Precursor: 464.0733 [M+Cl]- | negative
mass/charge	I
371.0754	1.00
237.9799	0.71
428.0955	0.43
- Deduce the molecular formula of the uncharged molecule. C18H19N7O2S2
- What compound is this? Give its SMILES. CNC(=O)NC(=O)CSc1nnc(CSc2ccc(C)nn2)n1-c1ccccc1
- Instrument: Orbitrap ID-X
- CE: NCE 20%
